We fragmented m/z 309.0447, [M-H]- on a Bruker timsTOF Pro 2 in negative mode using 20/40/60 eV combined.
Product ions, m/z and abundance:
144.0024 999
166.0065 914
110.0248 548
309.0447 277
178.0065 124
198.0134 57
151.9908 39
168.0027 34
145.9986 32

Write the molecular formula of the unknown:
C14H12ClFN2O3
Elucidated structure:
O=C(CCNC(=O)c1ccco1)Nc1ccc(Cl)cc1F
